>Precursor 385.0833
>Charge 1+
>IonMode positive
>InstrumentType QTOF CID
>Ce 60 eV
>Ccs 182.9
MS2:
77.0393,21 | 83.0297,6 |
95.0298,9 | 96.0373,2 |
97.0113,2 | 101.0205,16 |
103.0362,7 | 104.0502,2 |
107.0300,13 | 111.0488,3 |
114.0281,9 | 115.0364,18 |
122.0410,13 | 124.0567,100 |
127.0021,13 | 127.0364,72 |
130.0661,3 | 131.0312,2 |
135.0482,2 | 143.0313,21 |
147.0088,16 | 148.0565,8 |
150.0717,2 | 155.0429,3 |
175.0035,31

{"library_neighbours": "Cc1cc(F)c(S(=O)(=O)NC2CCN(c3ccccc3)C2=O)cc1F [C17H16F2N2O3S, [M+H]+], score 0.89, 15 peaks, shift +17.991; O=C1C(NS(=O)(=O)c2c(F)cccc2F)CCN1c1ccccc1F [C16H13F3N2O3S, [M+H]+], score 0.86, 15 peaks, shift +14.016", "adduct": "[M+H]+", "candidate_formulas": "C10H15F2N6O6P (+0.4 ppm), C17H15F3N2O3S (+1.2 ppm), C12H19ClFN4O5P (-1.4 ppm), C9H12ClF3N10O2 (-6.5 ppm), C9H23Cl2N4O6P (+7.3 ppm); 198 CHNOPSFCl formulas within 10 ppm", "formula": "C17H15F3N2O3S", "rdbe": "10", "groups": "lactam, sulfonamide, benzene ring, aryl fluoride", "smiles": "Cc1cc(S(=O)(=O)NC2CCN(c3ccccc3F)C2=O)c(F)cc1F"}
